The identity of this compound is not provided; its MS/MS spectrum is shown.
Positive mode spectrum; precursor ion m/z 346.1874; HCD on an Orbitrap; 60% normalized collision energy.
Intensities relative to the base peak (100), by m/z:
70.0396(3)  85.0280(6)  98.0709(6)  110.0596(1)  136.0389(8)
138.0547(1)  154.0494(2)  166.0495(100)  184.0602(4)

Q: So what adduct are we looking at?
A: [M+H]+
Q: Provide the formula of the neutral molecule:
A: C17H23N5O3
Q: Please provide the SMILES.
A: CCn1cnnc1C1CCCCN1C(=O)c1ccc(OC)nc1OC
Q: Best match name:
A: 3-[2-(4-ETHYL-4H-1,2,4-TRIAZOL-3-YL)PIPERIDINE-1-CARBONYL]-2,6-DIMETHOXYPYRIDINE
